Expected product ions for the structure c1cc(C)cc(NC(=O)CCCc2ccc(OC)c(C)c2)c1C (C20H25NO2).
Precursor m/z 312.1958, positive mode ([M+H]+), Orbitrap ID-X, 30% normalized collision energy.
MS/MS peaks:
120.0808:3 122.0964:20 135.0805:8 148.0757:8 149.0962:4 158.0727:4 163.1119:4 173.0963:13 190.1229:31 191.1068:100 312.1962:2
